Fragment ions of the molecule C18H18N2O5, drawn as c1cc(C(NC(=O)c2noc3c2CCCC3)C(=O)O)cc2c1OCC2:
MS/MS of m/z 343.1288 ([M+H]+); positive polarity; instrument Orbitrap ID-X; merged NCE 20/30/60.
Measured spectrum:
91.0537 / 53 = C7H7+, 93.0695 / 98 = C7H9+, 95.0487 / 60, 103.0538 / 51 = C8H7+, 121.0644 / 242 = C8H9O+, 149.0594 / 327 = C9H9O2+, 177.0545 / 999 = C10H9O3+
